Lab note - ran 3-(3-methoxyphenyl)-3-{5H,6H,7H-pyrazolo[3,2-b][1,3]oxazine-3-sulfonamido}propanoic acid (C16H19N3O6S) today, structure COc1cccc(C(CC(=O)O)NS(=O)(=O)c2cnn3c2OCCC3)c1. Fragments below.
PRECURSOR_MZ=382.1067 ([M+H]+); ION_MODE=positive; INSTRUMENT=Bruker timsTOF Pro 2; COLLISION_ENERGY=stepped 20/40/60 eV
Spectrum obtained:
mz,intensity,formula
77.0383,10,C6H5+
94.0413,15,
109.0650,79,C7H9O+
124.0633,13,C6H8N2O+
125.0712,9,C6H9N2O+
136.0760,9,C8H10NO+
137.0601,77,C8H9O2+
139.0507,10,
158.9862,14,C4H3N2O3S+
161.0605,15,C10H9O2+
179.0703,14,C10H11O3+
187.0176,64,
204.0444,100,
206.0413,7,
322.0861,5,C14H16N3O4S+
382.1077,20,C16H20N3O6S+
CCS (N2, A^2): 182.0
